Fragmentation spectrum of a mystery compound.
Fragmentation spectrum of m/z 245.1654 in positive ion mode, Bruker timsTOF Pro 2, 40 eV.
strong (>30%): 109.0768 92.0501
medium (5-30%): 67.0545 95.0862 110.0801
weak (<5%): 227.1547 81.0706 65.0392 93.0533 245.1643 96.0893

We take [M+H]+, so the intact neutral weighs 245.1654 - 1.0073 = 244.1581 Da.
Formula: C15H20N2O, +2.3 ppm, RDBE 7 (one of 6 candidates at 10 ppm).
Fragment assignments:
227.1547 C15H19N2+, loss of water (H2O)
109.0768 C6H9N2+, loss of C9H12O
95.0862 C7H11+, loss of C8H10N2O
92.0501 C6H6N+, loss of C9H15NO
67.0545 C5H7+, loss of C10H14N2O
Candidate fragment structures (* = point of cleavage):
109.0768 *Nc1ncccc1C
95.0862 *C1CC2CCC1C2
92.0501 *c1ncccc1C
67.0545 *C1CCC(*)C1
Best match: 2-{bicyclo[2.2.1]heptan-2-yl}-N-(3-methylpyridin-2-yl)acetamide (C15H20N2O), SMILES C1C2CCC(C2)C1CC(=O)Nc1ncccc1C
